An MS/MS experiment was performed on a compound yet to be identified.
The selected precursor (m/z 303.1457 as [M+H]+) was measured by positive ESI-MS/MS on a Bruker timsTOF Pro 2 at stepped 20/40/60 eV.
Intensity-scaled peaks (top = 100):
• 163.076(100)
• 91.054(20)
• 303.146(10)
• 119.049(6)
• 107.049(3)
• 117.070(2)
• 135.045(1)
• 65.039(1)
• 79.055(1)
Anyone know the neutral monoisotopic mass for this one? 302.1379. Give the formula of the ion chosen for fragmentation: C15H19N4O3+. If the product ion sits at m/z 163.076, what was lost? C5H8N4O. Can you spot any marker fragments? 91.054 = benzyl/tropylium. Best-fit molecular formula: C15H18N4O3. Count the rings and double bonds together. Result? 9. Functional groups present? amide, benzene ring. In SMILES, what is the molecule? CC(NC(=O)CCn1cncn1)c1ccc2c(c1)OCCO2.
